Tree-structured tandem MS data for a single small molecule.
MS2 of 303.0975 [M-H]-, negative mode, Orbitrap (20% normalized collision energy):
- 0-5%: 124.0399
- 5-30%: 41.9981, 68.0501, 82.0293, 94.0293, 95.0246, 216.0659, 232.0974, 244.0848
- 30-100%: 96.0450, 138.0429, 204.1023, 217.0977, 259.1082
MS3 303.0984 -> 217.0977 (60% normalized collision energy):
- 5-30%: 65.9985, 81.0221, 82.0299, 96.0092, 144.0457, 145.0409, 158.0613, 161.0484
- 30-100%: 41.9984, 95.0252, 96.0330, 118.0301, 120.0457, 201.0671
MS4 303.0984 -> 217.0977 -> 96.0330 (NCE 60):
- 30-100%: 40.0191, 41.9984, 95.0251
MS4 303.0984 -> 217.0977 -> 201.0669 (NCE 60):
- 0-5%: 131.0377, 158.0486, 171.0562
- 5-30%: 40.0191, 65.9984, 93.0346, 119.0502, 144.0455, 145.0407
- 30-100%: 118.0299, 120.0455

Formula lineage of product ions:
C15H15N2O5- -(C3H2O3)-> C12H13N2O2- -(C8H9O)-> C4H4N2O-
C15H15N2O5- -(C3H2O3)-> C12H13N2O2- -(CH4)-> C11H9N2O2-
{"formula": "C15H16N2O5", "smiles": "COc1ccc(C(NC(=O)Cc2cc(C)on2)C(=O)O)cc1"}
